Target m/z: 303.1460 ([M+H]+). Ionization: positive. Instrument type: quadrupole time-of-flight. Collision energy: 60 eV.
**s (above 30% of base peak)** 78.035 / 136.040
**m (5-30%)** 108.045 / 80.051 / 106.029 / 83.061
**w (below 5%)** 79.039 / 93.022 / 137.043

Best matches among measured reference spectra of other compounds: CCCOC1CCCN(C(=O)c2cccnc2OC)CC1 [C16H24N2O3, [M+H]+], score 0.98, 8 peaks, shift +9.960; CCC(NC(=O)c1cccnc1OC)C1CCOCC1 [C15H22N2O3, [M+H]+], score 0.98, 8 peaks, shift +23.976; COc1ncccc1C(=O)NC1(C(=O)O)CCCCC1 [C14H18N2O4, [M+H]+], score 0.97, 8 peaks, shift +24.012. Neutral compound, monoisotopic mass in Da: 302.1379. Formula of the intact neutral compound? C15H18N4O3. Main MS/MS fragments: 136.040 C7H6NO2+; 108.045 C6H6NO+; 78.035 C5H4N+. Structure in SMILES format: COc1ncccc1C(=O)NC1CC(O)C1n1cc(C)cn1. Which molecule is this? N-[(1S,2R,3R)-3-hydroxy-2-(4-methyl-1H-pyrazol-1-yl)cyclobutyl]-2-methoxypyridine-3-carboxamide.
